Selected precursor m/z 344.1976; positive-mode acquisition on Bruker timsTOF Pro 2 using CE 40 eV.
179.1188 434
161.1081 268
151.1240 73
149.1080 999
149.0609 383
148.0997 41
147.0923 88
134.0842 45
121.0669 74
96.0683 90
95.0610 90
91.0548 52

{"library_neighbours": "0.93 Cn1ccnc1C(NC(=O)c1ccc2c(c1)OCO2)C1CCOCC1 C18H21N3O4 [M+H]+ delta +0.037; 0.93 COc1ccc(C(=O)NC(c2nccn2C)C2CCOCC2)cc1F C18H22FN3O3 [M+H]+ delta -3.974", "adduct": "[M+H]+", "candidate_formulas": "C10H27FN7O3P (+1.8 ppm), C19H25N3O3 (+2.1 ppm), C17H30NO4P (-2.7 ppm), C16H29ClF3NO (+3.9 ppm), C24H25NO (-9.6 ppm); 40 CHNOPSFCl formulas within 10 ppm", "formula": "C19H25N3O3", "smiles": "COc1cc(C(=O)NC(c2nccn2C)C2CCOCC2)ccc1C"}
